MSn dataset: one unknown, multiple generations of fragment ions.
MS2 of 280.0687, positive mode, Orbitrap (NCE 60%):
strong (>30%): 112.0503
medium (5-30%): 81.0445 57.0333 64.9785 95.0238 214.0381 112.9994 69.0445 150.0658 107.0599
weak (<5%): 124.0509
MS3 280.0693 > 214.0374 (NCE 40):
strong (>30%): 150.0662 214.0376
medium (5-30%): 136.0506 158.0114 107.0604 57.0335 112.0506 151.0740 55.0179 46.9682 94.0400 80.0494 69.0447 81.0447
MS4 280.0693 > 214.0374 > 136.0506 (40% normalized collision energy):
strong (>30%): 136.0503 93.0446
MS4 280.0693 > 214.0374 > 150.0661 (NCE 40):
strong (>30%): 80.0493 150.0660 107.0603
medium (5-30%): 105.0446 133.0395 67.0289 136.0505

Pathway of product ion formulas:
C8H15N3O6P+ -(CH6O3)-> C7H9N3O3P+ -(CH3O2P)-> C6H6N3O+
C8H15N3O6P+ -(CH6O3)-> C7H9N3O3P+ -(HO2P)-> C7H8N3O+
Which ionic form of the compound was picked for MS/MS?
[M+H]+
Which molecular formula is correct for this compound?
C8H14N3O6P
What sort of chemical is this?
Pyrimidines and pyrimidine derivatives
Proposed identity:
Cidofovir
Annotation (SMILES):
Nc1ccn(CC(CO)OCP(=O)(O)O)c(=O)n1
